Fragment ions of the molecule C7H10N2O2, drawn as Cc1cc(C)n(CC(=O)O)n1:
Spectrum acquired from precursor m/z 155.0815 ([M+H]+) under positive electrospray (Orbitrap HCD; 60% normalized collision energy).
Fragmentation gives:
41.0384[19] | 42.0336[51] | 53.0383[17] | 54.0335[3] | 55.0539[6] | 56.0491[4] | 65.0382[7] | 66.0460[2] | 67.0412[5] | 68.0490[100] | 79.0537[21] | 80.0490[26] | 82.0647[19] | 95.0487[3] | 95.0599[2] | 109.0755[68]
